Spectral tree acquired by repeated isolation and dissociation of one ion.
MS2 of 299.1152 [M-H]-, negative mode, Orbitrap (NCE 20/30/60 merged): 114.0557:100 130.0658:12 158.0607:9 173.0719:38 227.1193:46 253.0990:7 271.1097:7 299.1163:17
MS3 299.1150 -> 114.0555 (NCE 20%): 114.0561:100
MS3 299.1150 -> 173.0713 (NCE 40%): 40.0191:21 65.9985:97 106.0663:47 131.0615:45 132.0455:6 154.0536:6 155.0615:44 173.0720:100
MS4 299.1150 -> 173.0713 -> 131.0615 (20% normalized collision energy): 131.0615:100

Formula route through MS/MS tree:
C15H15N4O3- -(C10H7N3O)-> C5H8NO2-
- What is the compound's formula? C15H16N4O3
- SMILES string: Cc1cccc(-n2cc(C(=O)N3CCC(C(=O)O)C3)nn2)c1
